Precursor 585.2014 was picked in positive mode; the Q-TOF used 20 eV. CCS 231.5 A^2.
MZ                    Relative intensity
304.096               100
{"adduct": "[2M+Na]+", "formula": "C14H16FNO4", "fragments": "304.096 C14H16FNNaO4+"}
